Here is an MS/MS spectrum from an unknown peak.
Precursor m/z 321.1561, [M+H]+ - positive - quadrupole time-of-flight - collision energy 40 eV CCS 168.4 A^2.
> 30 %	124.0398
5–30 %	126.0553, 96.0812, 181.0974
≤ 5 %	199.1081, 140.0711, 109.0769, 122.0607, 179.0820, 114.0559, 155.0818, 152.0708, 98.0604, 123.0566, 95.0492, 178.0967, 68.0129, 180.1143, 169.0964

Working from [M+H]+: M = 321.1561 - 1.0073 = 320.1488 Da.
formula_candidates=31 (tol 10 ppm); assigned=C15H20N4O4; error=+1.2 ppm; rdbe=8
The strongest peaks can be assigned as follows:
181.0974 C9H13N2O2+, loss of C6H8N2O2
179.0820 C9H11N2O2+, loss of C6H10N2O2
140.0711 C7H10NO2+, loss of C8H11N3O2
126.0553 C6H8NO2+, loss of C9H13N3O2
124.0398 C6H6NO2+, loss of C9H15N3O2
122.0607 C7H8NO+, loss of C8H13N3O3
109.0769 C6H9N2+, loss of C9H12N2O4
96.0812 C6H10N+, loss of C9H11N3O4
Final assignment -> 1-[1-(5-ethyl-1,3-oxazole-4-carbonyl)azetidin-3-yl]-N-methyl-5-oxopyrrolidine-3-carboxamide, C15H20N4O4, CCc1ocnc1C(=O)N1CC(N2CC(C(=O)NC)CC2=O)C1
